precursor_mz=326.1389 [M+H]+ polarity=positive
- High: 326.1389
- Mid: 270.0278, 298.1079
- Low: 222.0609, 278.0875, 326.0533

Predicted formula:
C19H19NO4
Structure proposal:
CCOC(=O)c1cc2c(=O)c3cc(C(C)C)ccc3oc2nc1C
MS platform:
Orbitrap ID-X
CE:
20% (normalized)
